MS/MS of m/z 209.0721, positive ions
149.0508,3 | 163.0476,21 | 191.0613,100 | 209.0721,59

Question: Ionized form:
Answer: [M+H]+
Question: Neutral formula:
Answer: C10H9FN2O2
Question: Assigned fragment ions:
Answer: 191.0613 C10H8FN2O+; 149.0508 C8H6FN2+
Question: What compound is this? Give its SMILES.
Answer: C(Cc1nc2c(F)cccc2[nH]1)C(=O)O
Question: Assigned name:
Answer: 3-(4-fluoro-1H-1,3-benzodiazol-2-yl)propanoic acid
Question: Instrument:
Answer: Orbitrap ID-X
Question: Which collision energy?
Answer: NCE 20
